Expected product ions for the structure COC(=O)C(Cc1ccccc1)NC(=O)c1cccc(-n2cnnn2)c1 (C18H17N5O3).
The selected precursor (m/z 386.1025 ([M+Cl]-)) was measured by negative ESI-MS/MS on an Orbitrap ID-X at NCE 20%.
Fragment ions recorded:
over 30%: 350.1239 [C18H16N5O3-]
5 to 30%: 290.0915 318.0980 [C17H12N5O2-] 322.1171
up to 5%: 117.0451 336.1078 [C17H14N5O3-]
